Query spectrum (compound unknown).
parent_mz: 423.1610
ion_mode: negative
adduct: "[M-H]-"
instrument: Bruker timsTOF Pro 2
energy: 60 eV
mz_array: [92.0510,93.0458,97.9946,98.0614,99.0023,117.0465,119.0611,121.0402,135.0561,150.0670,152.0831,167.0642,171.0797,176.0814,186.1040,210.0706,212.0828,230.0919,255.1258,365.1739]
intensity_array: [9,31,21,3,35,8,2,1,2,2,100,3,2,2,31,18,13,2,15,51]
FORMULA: C21H24N6O2S
GROUPS: amide, pyridine, piperidine, pyrazole, thiazole
NAME: 1-[5-(propan-2-yl)-1-(pyridin-2-yl)-1H-pyrazole-4-carbonyl]-N-(1,3-thiazol-2-yl)piperidine-3-carboxamide
SMILES: CC(C)c1c(C(=O)N2CCCC(C(=O)Nc3nccs3)C2)cnn1-c1ccccn1
